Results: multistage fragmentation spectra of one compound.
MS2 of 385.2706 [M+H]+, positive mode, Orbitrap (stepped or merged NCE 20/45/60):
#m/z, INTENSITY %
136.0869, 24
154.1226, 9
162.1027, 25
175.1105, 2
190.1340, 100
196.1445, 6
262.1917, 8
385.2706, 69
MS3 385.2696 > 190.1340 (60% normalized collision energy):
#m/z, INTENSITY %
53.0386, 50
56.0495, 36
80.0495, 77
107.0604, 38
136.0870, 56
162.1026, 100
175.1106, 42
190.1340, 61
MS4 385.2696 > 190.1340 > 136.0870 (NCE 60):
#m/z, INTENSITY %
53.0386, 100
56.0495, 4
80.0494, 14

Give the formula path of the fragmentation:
C21H33N6O+ -(C10H17N3O)-> C11H16N3+ -(C4H6)-> C7H10N3+
formula: C21H32N6O
smiles: CCc1cc(N2CCCC(Nc3cc(COC)nc(C(C)(C)C)n3)C2)ncn1
